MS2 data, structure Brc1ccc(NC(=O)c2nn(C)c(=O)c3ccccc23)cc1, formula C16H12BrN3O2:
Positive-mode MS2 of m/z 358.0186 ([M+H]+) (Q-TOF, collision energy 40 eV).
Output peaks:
BIG PEAKS [above 30% of base peak]: 130.0295 [C8H4NO+], 169.9604 [C6H5BrN+]
MID-SIZE PEAKS [5-30%]: 102.0340 [C7H4N+], 143.0606 [C9H7N2+], 159.0555 [C9H7N2O+], 161.0723 [C9H9N2O+], 197.9554 [C7H5BrNO+]
Collision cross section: 178.8
